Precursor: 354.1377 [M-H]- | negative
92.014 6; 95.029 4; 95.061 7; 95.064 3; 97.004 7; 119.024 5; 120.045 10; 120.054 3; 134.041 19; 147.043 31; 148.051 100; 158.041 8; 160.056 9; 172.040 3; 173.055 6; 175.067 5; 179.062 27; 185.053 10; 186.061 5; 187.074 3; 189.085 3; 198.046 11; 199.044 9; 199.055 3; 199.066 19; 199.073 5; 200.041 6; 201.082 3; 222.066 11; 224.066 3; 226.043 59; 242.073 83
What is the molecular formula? C18H18FN5O2
Interpreted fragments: 185.053 C11H6FN2-; 179.062 C12H7N2-; 173.055 C10H6FN2-; 160.056 C10H7FN-; 158.041 C10H5FN-; 148.051 C7H6N3O-; 95.061 C5H7N2-; 92.014 C5H2NO-
Which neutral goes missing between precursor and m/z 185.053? C7H11N3O2
Resolved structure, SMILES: Cc1nn(-c2ccc(F)cc2)c(C)c1C(=O)NCc1nc(C2CC2)no1
Instrument: Bruker timsTOF Pro 2
CE: 60 eV
Collision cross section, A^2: 195.0
